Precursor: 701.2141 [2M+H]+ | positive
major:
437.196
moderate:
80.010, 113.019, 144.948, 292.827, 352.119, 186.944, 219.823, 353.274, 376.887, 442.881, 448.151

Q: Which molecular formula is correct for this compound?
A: C15H18N4O4S
Q: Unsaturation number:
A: 9
Q: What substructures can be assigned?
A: ester, sulfonamide, benzene ring
Q: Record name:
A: ethyl 4-methyl-3-{5H,6H,7H,8H-[1,2,4]triazolo[4,3-a]pyrazine-7-sulfonyl}benzoate
Q: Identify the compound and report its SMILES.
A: S(=O)(=O)(c1cc(C(=O)OCC)ccc1C)N1CCn2cnnc2C1
Q: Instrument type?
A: Bruker timsTOF Pro 2
Q: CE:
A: 60 eV
Q: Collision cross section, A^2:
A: 237.6
